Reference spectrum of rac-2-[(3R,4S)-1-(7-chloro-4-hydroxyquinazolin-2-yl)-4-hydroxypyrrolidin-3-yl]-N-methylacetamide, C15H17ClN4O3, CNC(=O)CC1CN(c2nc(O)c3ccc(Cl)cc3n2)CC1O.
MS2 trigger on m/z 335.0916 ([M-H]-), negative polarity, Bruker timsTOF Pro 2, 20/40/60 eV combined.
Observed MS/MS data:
335.0925:100 "C15H16ClN4O3-"
208.0291:43 "C9H7ClN3O-"
244.0296:22 "C12H7ClN3O-"
317.0825:14 "C15H14ClN4O2-"
194.0125:13 "C8H5ClN3O-"
236.0243:10 "C10H7ClN3O2-"
260.0598:8 "C13H11ClN3O-"
151.0068:7 "C7H4ClN2-"
